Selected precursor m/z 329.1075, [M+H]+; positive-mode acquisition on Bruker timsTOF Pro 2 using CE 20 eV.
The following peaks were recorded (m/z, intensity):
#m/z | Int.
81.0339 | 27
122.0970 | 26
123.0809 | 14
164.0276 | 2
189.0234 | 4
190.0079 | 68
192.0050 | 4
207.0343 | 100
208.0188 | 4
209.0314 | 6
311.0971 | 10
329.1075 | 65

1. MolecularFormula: C16H16N4O2S
2. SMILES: n1c(C(=O)NC(C)CCc2ccco2)csc1-c1ncccn1
